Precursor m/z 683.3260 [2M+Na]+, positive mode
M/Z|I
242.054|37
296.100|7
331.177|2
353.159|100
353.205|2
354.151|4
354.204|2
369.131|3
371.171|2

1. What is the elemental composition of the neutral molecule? C17H22N4O3
2. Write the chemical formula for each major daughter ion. 353.159 C17H22N4NaO3+; 296.100 C14H15N3NaO3+; 242.054 C10H9N3NaO3+
3. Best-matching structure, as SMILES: Cc1oc2ncn(C)c(=O)c2c1C(=O)N1CCC12CCN(C)CC2
4. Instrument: Bruker timsTOF Pro 2
5. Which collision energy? 20/40/60 eV combined
6. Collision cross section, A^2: 251.2
